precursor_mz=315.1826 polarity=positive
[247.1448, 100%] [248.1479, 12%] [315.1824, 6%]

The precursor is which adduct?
[M+H]+
Candidate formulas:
C10H22N10S (+1.2 ppm), C15H27N2O3P (-1.9 ppm), C17H22N4O2 (+3.3 ppm), C13H28ClFN2O3 (-6.1 ppm), C22H22N2 (-9.5 ppm); 27 CHNOPSFCl formulas within 10 ppm
Which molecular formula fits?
C17H22N4O2
Fragmentation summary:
247.1448 C14H19N2O2+
Assigned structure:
O=C(NCCn1ccnc1)N1CCOC(Cc2ccccc2)C1
MS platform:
Bruker timsTOF Pro 2
CE:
20 eV
Collision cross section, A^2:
171.4
